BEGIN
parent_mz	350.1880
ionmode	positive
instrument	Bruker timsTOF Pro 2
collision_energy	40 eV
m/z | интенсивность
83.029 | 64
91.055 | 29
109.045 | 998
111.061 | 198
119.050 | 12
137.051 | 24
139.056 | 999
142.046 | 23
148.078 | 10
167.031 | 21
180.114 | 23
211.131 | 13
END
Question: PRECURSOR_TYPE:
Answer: [M+H]+
Question: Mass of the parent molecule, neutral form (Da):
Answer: 349.1802
Question: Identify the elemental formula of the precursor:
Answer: C18H25FN3O3+
Question: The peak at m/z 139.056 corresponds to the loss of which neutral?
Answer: C10H17N3O2
Question: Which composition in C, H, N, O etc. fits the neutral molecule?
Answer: C18H24FN3O3
Question: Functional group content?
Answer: methoxy; secondary amine; benzene ring; pyrazole; aryl fluoride
Question: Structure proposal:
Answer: COCCn1cc(C2OCCC2NCc2cc(F)ccc2OC)cn1
